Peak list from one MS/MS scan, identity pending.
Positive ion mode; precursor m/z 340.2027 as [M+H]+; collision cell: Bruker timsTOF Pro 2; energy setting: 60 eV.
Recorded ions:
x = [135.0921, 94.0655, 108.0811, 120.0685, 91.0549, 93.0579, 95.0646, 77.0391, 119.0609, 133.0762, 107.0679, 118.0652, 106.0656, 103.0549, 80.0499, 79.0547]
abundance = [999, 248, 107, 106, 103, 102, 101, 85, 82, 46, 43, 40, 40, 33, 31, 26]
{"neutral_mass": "339.1947", "precursor_ion": "C20H26N3O2+", "fragments": "135.0921 C8H11N2+; 120.0685 C7H8N2+; 108.0811 C7H10N+; 94.0655 C6H8N+; 91.0549 C7H7+", "formula": "C20H25N3O2", "smiles": "Cn1ncc2c1CCCC2NC(=O)C1(c2ccccc2)CCOCC1", "name": "N-(1-methyl-4,5,6,7-tetrahydro-1H-indazol-4-yl)-4-phenyloxane-4-carboxamide"}
